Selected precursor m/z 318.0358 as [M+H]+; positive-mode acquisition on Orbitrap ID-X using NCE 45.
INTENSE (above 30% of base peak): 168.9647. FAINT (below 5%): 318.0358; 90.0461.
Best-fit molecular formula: C13H12BrN5. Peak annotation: 168.9647 C7H6Br+. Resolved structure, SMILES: c1ccc(CNc2nccn3c(C)nnc23)cc1Br.
